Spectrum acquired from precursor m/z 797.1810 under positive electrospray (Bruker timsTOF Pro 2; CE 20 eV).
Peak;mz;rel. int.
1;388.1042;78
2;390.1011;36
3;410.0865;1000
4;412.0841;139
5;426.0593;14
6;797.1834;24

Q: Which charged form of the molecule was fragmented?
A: [2M+Na]+
Q: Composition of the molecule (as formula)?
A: C17H17ClF3N3O2
